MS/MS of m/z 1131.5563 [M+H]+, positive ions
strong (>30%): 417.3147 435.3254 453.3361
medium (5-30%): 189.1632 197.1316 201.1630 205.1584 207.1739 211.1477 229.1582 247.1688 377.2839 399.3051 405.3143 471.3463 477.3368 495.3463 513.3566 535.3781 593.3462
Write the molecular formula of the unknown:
C55H86O24
Note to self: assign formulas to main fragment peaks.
513.3566 C32H49O5+; 495.3463 C32H47O4+; 471.3463 C30H47O4+
Structure, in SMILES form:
O(C1OC(C(=O)O)C(OC2OC(CO)C(O)C(O)C2O)C(O)C1OC1OC(CO)C(O)C(O)C1O)C1CCC2(C)C(CCC3(C)C2CC=C2C4CC(C)(C)C(OC(=O)C(C)=CC)C(O)C4(COC(C)=O)C(O)CC23C)C1(C)CO
Which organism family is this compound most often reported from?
Sapindaceae
Instrument:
Orbitrap ID-X
Collision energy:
NCE 20
